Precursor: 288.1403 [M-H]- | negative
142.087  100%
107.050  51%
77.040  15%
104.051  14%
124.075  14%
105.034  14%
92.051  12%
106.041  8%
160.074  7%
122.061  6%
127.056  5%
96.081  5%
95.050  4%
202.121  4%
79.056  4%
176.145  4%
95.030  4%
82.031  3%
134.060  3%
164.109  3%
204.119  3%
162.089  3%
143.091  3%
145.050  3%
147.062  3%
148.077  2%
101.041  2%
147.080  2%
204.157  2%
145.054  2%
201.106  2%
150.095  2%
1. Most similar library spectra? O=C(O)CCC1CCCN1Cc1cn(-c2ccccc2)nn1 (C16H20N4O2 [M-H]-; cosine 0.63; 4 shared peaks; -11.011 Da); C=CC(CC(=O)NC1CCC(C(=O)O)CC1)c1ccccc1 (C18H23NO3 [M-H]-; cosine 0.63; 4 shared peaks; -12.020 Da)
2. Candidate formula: C14H21F2NO3
3. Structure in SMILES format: CC1CCCN(C(=O)C2CCC(F)(F)CC2)C1C(=O)O
4. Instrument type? Bruker timsTOF Pro 2
5. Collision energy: 60 eV
6. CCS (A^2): 166.4
